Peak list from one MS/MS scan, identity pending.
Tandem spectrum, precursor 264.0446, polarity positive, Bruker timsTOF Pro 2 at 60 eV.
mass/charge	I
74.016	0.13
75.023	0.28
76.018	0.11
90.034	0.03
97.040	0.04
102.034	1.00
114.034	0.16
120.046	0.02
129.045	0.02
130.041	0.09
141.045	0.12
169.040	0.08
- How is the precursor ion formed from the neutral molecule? [M+H]+
- Anyone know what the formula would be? C11H9N3O3S
- Structure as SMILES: Cc1cc(NS(=O)(=O)c2cccc(C#N)c2)no1
- Which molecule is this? 3-cyano-N-(5-methyl-1,2-oxazol-3-yl)benzene-1-sulfonamide
